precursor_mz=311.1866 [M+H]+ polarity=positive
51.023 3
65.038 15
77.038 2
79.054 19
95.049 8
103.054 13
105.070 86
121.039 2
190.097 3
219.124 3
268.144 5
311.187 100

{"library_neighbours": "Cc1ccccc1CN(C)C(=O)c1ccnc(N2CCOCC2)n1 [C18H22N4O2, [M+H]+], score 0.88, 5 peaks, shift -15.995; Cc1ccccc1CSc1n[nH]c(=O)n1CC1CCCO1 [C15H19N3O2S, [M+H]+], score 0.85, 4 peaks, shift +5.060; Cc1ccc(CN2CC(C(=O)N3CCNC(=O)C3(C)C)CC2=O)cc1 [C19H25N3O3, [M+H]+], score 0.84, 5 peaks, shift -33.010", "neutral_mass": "310.1794", "candidate_formulas": "C18H22N4O (-0.1 ppm), C18H30S2 (+1.4 ppm), C15H23FN4O2 (-3.8 ppm), C11H19FN10 (+4.9 ppm), C15H28F2O2S (+4.9 ppm); 12 CHNOPSFCl formulas within 5 ppm", "formula": "C18H22N4O", "smiles": "Cc1nnccc1C(=O)N1CCN(CCc2ccccc2)CC1", "instrument": "Orbitrap ID-X, MSn scans merged into one pseudo-MS2", "collision_energy": "stepped or merged NCE 15/20/30/40/60"}
